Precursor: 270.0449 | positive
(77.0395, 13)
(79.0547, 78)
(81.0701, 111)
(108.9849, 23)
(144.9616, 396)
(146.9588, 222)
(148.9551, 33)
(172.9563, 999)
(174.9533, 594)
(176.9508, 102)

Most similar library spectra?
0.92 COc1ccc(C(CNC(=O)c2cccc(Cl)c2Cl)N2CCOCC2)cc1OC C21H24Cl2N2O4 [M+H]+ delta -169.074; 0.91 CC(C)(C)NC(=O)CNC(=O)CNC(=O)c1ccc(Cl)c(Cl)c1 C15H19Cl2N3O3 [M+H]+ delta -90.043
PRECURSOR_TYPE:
[M+H-H2O]+
Candidate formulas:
C13H15Cl2NO2 (+0.7 ppm), C12H15ClNO3P (+1.3 ppm), C9H16ClFNO4P (-2.7 ppm), C9H13ClF3N3S (+3.9 ppm), C6H12Cl2FN7O (+6.1 ppm); 39 CHNOPSFCl formulas within 10 ppm
Suggest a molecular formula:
C13H15Cl2NO2
Neutral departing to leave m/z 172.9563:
C6H11N
Structure, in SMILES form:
CC1(O)CCN(C(=O)c2cc(Cl)cc(Cl)c2)CC1
Instrument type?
Bruker timsTOF Pro 2
Collision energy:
40 eV
Collision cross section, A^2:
160.0
